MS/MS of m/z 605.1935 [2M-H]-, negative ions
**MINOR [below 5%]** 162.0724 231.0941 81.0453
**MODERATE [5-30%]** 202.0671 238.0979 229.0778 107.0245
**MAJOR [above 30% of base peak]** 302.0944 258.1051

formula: C15H14FN3O3
precursor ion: C30H27F2N6O6-
smiles: Cn1cc(C(=O)N2CCc3cc(F)c(C(=O)O)cc3C2)cn1
instrument: Bruker timsTOF Pro 2
collision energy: 20/40/60 eV combined
ccs: 243.0
